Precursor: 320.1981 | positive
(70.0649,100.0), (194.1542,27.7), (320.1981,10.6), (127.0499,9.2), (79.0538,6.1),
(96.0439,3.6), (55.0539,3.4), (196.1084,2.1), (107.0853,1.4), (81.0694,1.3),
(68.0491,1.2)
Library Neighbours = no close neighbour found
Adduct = [M+H]+
Neutral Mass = 319.1896
Candidate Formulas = C15H30NO4P (-1.3 ppm), C17H25N3O3 (+3.9 ppm), C17H25F4N (-4.7 ppm); 8 CHNOPSFCl formulas within 5 ppm
Formula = C17H25N3O3
Fragments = 194.1542 C12H20NO+, 127.0499 C5H7N2O2+, 96.0439 C5H6NO+, 79.0538 C6H7+, 70.0649 C4H8N+
Smiles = COc1nccnc1OC1CCN(C(=O)CCC2CCCC2)C1
Instrument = Orbitrap ID-X
Collision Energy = stepped or merged NCE 20/30/60
